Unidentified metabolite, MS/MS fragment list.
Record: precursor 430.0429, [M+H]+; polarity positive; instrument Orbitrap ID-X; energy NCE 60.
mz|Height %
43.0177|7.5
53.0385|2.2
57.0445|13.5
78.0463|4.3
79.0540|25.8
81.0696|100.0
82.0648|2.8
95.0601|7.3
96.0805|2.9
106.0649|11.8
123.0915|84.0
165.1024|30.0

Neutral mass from [M+H]+: 430.0429 - 1.0073 = 429.0356 Da.
The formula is C16H20BrN3O4S (-0.4 ppm, RDBE 8).
Here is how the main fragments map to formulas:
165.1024 C9H13N2O+, loss of C7H8BrNO3S
123.0915 C7H11N2+, loss of C9H10BrNO4S
81.0696 C6H9+, loss of C10H12BrN3O4S
79.0540 C6H7+, loss of C10H14BrN3O4S
57.0445 C2H5N2+, loss of C14H16BrNO4S
The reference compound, COc1ccc(S(=O)(=O)NC2(c3noc(C)n3)CCCCC2)cc1Br, has the formula C16H20BrN3O4S.
